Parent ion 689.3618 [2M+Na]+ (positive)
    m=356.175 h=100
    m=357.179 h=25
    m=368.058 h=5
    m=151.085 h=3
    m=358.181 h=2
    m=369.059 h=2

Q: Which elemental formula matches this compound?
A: C18H24FN3O2
Q: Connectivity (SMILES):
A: CC1CCc2c(F)cccc2C1NC(=O)N1CCC(C(N)=O)CC1
Q: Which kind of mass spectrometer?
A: Bruker timsTOF Pro 2
Q: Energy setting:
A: stepped 20/40/60 eV
Q: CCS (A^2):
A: 252.4
